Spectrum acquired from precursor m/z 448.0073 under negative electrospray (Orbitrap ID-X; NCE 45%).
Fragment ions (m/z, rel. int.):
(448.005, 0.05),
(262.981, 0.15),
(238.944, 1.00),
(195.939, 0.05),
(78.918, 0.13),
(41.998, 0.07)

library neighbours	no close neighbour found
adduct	[M-H]-
neutral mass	449.0142
formula	C19H17BrClN3O3
fragments	41.998 CNO-
diagnostic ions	41.998 = cyanate
smiles	O=C(CCCn1c(=O)[nH]c2ccc(Br)cc2c1=O)NCc1cccc(Cl)c1
